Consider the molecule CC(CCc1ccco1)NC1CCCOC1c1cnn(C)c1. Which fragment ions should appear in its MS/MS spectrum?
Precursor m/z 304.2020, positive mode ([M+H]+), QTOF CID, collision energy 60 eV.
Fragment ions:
68.050 / 5 | 77.039 / 8 | 80.050 / 7 | 81.034 / 100 | 82.066 / 6 | 83.061 / 10 |
94.066 / 7 | 95.061 / 92 | 107.061 / 8 | 109.041 / 5 | 109.077 / 17 | 119.061 / 5 |
122.073 / 5 | 123.079 / 7
CCS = 168.7
